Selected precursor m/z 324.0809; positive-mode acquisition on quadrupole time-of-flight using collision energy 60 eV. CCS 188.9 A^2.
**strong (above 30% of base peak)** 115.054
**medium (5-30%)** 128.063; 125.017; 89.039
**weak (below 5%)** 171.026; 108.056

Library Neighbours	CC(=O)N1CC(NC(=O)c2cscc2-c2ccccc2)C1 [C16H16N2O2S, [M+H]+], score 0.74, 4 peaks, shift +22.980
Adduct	[M+H]+
Neutral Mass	323.0728
Formula	C17H13N3O2S
Groups	ester, benzene ring, pyrazole, thiazole, alkyne
Smiles	c1c(-c2ncc(C(=O)OCC#Cc3ccccc3)s2)cnn1C
Name	3-phenylprop-2-yn-1-yl 2-(1-methyl-1H-pyrazol-4-yl)-1,3-thiazole-5-carboxylate
